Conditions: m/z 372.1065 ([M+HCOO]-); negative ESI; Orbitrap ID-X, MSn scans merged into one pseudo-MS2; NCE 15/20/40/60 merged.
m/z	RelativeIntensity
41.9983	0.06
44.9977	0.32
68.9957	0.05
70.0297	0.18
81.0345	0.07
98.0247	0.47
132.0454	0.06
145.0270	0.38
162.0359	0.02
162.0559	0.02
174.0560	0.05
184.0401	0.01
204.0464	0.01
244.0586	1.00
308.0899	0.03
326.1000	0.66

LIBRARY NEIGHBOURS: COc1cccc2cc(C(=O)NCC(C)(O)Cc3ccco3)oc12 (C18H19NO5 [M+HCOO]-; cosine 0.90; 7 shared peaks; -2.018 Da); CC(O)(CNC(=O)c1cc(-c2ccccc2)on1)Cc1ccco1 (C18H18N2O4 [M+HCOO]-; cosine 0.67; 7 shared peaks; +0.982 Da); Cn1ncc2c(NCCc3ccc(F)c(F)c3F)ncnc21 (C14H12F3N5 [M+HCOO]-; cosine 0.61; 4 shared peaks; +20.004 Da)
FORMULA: C16H16F3NO3
PRECURSOR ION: C17H17F3NO5-
SMILES: CC(O)(CNC(=O)c1ccccc1C(F)(F)F)Cc1ccco1
